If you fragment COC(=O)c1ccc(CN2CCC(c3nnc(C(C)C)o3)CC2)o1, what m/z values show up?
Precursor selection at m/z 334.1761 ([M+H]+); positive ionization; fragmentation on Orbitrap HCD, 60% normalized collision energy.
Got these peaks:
51.023 [4.8]
68.025 [4.2]
79.017 [44.9]
82.065 [6.2]
83.049 [16.8]
111.044 [93.4]
139.039 [100.0]
